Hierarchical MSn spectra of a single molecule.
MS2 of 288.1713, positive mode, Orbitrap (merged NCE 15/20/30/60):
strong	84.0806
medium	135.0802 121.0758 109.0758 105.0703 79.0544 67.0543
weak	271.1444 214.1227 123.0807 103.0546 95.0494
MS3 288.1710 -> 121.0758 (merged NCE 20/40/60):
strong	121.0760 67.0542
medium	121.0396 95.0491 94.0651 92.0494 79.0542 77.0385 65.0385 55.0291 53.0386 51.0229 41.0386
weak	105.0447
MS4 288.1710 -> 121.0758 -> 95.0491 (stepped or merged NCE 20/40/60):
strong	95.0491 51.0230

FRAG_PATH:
C16H22N3O2+ -(C9H13NO2)-> C7H9N2+
Question: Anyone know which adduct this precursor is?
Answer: [M+H]+
Question: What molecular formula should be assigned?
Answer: C16H21N3O2
Question: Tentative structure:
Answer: C1CCCC1(N)c1noc(COc2cc(C)ccc2C)n1
